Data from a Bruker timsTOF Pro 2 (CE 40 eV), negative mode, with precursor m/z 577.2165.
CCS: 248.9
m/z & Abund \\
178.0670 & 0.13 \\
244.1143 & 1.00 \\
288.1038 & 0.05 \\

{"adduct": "[2M-H]-", "neutral_mass": "289.1114", "formula": "C16H16FNO3", "groups": "carboxylic acid; amide; benzene ring; aryl fluoride", "smiles": "O=C(O)Cc1ccc(NC(=O)C2CC3C=CC2C3)cc1F"}
